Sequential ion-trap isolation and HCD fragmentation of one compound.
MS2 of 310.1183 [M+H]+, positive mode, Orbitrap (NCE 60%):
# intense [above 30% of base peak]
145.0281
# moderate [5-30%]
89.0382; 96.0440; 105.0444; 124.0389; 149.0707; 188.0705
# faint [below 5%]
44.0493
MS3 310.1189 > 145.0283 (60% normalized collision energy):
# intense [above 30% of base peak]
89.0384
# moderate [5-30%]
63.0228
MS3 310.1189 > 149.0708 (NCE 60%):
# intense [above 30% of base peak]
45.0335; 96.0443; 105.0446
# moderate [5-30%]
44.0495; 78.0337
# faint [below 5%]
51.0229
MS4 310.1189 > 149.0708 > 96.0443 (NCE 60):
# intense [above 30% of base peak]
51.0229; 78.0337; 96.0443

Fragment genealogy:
C17H16N3O3+ -(C8H11N3O)-> C9H5O2+
C17H16N3O3+ -(C9H7NO2)-> C8H9N2O+ -(C3H3N)-> C5H6NO+
1. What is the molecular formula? C17H15N3O3
2. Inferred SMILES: c1c(C(=O)NCCNC(=O)c2ccccn2)oc2ccccc12
3. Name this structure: N-{2-[(1-benzofuran-2-ylcarbonyl)amino]ethyl}-2-pyridinecarboxamide
